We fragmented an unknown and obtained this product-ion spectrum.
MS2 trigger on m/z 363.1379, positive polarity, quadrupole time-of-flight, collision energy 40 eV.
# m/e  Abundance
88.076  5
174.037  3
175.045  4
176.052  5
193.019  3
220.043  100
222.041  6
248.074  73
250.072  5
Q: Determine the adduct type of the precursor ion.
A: [M+H]+
Q: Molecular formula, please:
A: C18H22N2O4S
Q: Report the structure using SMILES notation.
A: CCOC(=O)c1cc2cc(NC(C)C(=O)N3CCOCC3)ccc2s1
